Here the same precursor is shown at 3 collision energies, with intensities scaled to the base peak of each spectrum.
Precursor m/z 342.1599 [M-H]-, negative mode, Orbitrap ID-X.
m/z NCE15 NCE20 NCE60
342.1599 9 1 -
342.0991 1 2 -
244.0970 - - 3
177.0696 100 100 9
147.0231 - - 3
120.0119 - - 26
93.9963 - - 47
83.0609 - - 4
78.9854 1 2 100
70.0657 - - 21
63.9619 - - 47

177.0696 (C6H13N2O2S-) rules the low-energy spectrum, and 78.9854 (CH3O2S-) rules the high-energy one.
Propose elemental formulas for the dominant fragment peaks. 177.0696 C6H13N2O2S-, 120.0119 C3H6NO2S-, 93.9963 CH4NO2S-, 78.9854 CH3O2S-, 70.0657 C4H8N-, 63.9619 O2S-. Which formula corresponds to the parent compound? C14H25N5O3S. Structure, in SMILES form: CCn1nc(C)c(NC(=O)N2CCCN(S(C)(=O)=O)CC2)c1C.
